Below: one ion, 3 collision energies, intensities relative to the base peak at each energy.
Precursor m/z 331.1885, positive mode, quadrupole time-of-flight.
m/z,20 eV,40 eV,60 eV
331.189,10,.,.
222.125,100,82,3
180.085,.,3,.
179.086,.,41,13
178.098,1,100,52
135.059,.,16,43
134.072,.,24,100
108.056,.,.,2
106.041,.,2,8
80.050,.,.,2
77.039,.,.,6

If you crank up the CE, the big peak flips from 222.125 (C11H16N3O2+) to 134.072 (C7H8N3+).
Adduct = [M+H]+
Fragments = 222.125 C11H16N3O2+; 178.098 C9H12N3O+; 134.072 C7H8N3+
Formula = C16H22N6O2
Smiles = C1(C)Cc2c(C(=O)NCCn3cnnc3C3CC3)n[nH]c2C(C)O1
